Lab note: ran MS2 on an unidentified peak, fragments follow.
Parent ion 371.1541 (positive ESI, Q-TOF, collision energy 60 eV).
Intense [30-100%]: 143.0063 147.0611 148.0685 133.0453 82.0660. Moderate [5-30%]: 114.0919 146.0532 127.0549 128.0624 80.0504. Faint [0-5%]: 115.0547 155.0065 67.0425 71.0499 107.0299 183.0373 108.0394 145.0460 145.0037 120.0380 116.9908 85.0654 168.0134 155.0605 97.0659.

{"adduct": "[M+H]+", "formula": "C18H24ClFN2O3", "smiles": "COCC1CC(OC)CN1C(=O)NC(c1ccc(F)c(Cl)c1)C1CC1"}
